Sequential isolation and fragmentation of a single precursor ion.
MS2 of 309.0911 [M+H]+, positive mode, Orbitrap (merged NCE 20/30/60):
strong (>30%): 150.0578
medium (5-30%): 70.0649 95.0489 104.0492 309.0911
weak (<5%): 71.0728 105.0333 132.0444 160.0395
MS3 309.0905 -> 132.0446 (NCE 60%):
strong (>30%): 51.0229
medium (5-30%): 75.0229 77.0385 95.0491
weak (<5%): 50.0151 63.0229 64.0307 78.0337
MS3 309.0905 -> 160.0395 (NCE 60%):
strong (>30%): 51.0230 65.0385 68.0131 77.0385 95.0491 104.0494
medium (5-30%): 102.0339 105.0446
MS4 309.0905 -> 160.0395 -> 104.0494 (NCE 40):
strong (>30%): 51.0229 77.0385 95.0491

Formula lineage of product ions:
C14H17N2O4S+ -(C6H11NO3S)-> C8H6NO+
C14H17N2O4S+ -(C5H11NO2S)-> C9H6NO2+ -(C2O2)-> C7H6N+
Question: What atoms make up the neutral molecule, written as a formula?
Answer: C14H16N2O4S
Question: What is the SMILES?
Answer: CS(=O)(=O)C1CCN(C(=O)Cc2noc3ccccc23)C1
